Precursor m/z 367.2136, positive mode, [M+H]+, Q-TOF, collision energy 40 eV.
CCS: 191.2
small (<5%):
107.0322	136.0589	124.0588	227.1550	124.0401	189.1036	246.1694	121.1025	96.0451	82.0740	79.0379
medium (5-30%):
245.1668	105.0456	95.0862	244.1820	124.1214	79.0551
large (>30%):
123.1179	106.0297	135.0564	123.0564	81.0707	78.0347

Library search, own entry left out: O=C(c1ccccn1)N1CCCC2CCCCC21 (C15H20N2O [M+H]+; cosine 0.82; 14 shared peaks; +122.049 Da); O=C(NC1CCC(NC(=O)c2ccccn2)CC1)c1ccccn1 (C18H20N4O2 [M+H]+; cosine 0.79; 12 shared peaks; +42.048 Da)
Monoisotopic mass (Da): 366.2056
What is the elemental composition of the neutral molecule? C21H26N4O2
SMILES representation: CC1CC(C)(C)C(CNC(=O)c2ccccn2)C1NC(=O)c1ccccn1
